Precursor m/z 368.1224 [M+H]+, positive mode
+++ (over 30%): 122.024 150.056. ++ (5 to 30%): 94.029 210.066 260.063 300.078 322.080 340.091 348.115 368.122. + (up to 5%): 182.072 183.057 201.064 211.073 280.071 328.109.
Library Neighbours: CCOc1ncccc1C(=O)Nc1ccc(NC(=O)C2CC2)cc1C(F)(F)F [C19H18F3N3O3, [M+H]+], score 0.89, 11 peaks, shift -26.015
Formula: C17H16F3N3O3
Neutral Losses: C2H4 (ethylene) to 340.091, C2H6O (ethanol) to 322.080
Smiles: CCOc1ncccc1C(=O)Nc1ccc(NC(C)=O)cc1C(F)(F)F
Instrument: Bruker timsTOF Pro 2
Collision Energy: stepped 20/40/60 eV
Ccs: 181.2
